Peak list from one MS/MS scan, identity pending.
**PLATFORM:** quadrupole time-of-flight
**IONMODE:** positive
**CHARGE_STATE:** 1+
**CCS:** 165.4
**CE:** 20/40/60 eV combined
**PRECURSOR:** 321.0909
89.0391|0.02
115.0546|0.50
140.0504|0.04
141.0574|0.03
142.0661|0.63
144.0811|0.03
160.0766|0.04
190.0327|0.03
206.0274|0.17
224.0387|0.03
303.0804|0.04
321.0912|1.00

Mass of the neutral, [M+H]+ basis: 321.0909 - 1.0073 = 320.0836 Da
Mass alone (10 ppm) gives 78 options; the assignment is C15H16N2O4S, error +1.7 ppm, RDBE 9.
Major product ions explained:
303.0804 C15H15N2O3S+, loss of water (H2O)
206.0274 C10H8NO2S+, loss of C5H9NO2
190.0327 C10H8NOS+, loss of C5H9NO3
142.0661 C10H8N+, loss of C5H9NO4S
140.0504 C10H6N+, loss of C5H11NO4S
Likely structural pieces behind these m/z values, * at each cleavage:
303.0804 *C(=O)C1CCN(S(=O)(=O)c2cccc3cc(C)cnc23)C1
206.0274 *S(=O)(=O)c1cccc2cc(C)cnc12
142.0661 *c1cccc2cc(C)cnc12
140.0504 *c1cccc2cc(C)cnc12
Output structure Cc1cnc2c(S(=O)(=O)N3CCC(C(=O)O)C3)cccc2c1, formula C15H16N2O4S.
